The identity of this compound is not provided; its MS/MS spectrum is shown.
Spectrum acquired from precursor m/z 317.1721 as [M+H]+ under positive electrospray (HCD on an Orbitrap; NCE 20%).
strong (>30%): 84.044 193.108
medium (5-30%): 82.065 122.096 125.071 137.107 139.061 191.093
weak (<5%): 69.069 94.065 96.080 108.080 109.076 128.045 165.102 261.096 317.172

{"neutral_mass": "316.1648", "precursor_ion": "C15H21N6O2+", "fragments": "193.108 C9H13N4O+, 137.107 C8H13N2+, 125.071 C6H9N2O+, 84.044 C4H6NO+, 82.065 C5H8N+", "formula": "C15H20N6O2", "rdbe": "9", "groups": "amide; piperidine; pyrimidine", "smiles": "CCc1cnc(OC2CCN(C(=O)c3cn(C)nn3)CC2)nc1"}
